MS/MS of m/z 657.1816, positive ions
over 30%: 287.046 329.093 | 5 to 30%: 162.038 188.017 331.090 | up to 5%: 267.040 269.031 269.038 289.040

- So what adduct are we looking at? [2M+H]+
- From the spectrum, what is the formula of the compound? C15H15F3N2OS
- DBE: 8
- 2D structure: CC(C)N(CC(F)(F)F)C(=O)c1ccc(-c2cscn2)cc1
- Name: N-(propan-2-yl)-4-(1,3-thiazol-4-yl)-N-(2,2,2-trifluoroethyl)benzamide
- Instrument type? Bruker timsTOF Pro 2
- Energy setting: 20/40/60 eV combined
